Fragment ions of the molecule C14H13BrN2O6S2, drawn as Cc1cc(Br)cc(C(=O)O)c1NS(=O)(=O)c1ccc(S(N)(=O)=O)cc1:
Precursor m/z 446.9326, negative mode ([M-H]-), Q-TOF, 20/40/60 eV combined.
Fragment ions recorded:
w <5% | 77.965 [NO2S-] 79.981 [H2NO2S-] 219.979 340.988
m 5-30% | 155.006 [C6H5NO2S-] 156.013 [C6H6NO2S-] 172.008 219.976 260.010
s >30% | 78.920 [Br-] 338.980 402.945 [C13H12BrN2O4S2-] 446.933 [C14H12BrN2O6S2-]
